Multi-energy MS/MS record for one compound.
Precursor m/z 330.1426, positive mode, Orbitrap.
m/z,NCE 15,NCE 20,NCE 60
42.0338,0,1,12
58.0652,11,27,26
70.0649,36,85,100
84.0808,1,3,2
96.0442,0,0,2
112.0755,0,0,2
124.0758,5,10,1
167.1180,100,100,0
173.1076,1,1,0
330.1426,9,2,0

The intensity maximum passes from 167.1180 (C9H15N2O+) at low energy to 70.0649 (C4H8N+) at high energy.
By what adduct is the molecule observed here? [M+H]+. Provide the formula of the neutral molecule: C15H18F3N3O2. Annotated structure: CN1CC(CN2CC(Oc3ccnc(C(F)(F)F)c3)C2)CC1=O.
